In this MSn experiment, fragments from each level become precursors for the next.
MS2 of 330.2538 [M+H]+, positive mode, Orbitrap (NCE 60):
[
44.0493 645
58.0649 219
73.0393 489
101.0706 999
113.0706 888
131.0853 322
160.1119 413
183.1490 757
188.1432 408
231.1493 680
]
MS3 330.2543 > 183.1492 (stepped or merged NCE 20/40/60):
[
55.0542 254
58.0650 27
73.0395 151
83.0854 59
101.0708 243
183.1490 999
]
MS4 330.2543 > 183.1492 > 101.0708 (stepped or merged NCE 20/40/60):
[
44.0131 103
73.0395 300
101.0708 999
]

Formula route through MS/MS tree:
C20H32N3O+ -(C10H13N)-> C10H19N2O+ -(C6H10)-> C4H9N2O+
1. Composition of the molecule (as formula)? C20H31N3O
2. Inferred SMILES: O=C(NCCCN1CCC(c2ccccc2)C1)NC1CCCCC1
